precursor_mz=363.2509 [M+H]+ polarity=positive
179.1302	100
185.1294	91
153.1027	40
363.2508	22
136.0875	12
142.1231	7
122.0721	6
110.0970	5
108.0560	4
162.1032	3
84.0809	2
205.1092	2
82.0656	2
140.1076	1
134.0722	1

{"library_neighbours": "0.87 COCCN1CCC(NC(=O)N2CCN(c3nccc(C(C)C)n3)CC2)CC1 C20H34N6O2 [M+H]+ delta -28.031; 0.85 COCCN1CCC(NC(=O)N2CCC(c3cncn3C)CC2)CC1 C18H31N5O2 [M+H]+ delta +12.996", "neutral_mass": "362.2430", "formula": "C18H30N6O2", "fragments": "185.1294 C9H17N2O2+, 179.1302 C9H15N4+, 153.1027 C8H13N2O+, 142.1231 C8H16NO+, 136.0875 C7H10N3+, 122.0721 C6H8N3+, 110.0970 C7H12N+, 108.0560 C5H6N3+", "smiles": "COCCN1CCC(NC(=O)N2CCCN(c3cccnn3)CC2)CC1", "instrument": "Bruker timsTOF Pro 2", "collision_energy": "20/40/60 eV combined", "ccs": "180.4"}
